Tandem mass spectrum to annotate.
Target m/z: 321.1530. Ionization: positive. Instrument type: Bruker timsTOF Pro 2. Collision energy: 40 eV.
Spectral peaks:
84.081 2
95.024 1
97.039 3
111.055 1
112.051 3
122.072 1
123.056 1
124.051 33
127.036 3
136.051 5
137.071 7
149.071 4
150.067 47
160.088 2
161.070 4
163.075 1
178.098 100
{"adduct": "[M+H]+", "formula": "C16H18F2N4O", "groups": "secondary amine, benzene ring, piperidine, aryl fluoride", "smiles": "O=c1[nH]ccnc1N1CCCC(NCc2cc(F)ccc2F)C1"}
